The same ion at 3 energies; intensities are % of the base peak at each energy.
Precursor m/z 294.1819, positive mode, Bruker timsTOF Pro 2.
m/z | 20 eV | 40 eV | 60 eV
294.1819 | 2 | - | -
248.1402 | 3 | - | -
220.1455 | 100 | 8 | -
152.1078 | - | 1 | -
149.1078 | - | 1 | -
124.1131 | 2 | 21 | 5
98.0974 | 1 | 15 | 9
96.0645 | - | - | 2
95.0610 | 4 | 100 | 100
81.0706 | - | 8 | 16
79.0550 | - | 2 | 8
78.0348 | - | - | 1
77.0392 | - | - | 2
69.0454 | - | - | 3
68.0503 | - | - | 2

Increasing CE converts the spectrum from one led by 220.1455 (C12H18N3O+) to one led by 95.0610 (C5H7N2+).
adduct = [M+H]+
fragments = 220.1455 C12H18N3O+, 124.1131 C8H14N+, 98.0974 C6H12N+, 95.0610 C5H7N2+, 81.0706 C6H9+
formula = C15H23N3O3
smiles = CCOC(=O)C1(NC(=O)C(C)n2cccn2)CCCCC1
